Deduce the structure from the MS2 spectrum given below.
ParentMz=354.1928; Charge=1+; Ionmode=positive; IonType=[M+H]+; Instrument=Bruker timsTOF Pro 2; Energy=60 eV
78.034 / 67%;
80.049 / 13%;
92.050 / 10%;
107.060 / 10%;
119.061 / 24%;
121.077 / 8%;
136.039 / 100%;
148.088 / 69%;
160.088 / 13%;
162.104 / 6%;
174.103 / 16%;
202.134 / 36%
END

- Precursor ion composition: C19H24N5O2+
- What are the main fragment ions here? 202.134 C12H16N3+, 174.103 C10H12N3+, 160.088 C9H10N3+, 148.088 C8H10N3+, 136.039 C7H6NO2+, 119.061 C7H7N2+, 80.049 C5H6N+, 78.034 C5H4N+
- Suggest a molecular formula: C19H23N5O2
- Detected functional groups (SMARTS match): amide; methoxy; pyridine; pyrrolidine; pyrimidine
- 2D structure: COc1ccncc1C(=O)NCC1CCCN1c1ncnc2c1CCC2
